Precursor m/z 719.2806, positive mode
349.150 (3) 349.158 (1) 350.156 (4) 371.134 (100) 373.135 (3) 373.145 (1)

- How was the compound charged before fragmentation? [2M+Na]+
- Elemental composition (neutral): C19H19F3N2O
- Peak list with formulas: 371.134 C19H19F3N2NaO+
- MS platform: Bruker timsTOF Pro 2
- Which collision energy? 40 eV
- Collision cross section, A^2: 270.4
